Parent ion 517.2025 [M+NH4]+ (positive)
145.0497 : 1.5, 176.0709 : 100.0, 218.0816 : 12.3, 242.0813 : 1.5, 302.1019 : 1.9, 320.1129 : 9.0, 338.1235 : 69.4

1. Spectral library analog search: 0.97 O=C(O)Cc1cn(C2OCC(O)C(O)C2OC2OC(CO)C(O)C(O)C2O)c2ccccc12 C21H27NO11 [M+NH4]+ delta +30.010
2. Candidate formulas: C17H36Cl2FN3O6S (+0.2 ppm), C22H29NO12 (-0.6 ppm), C23H30FNO8S (+2.1 ppm); 173 CHNOPSFCl formulas within 5 ppm
3. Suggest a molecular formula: C22H29NO12
4. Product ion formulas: 338.1235 C16H20NO7+; 218.0816 C12H12NO3+; 176.0709 C10H10NO2+
5. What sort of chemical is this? 1-pyranosylindoles
6. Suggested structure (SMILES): O=C(O)Cc1cn(C2OC(CO)C(O)C(O)C2OC2OC(CO)C(O)C(O)C2O)c2ccccc12
7. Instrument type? Orbitrap ID-X
8. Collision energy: 15% (normalized)
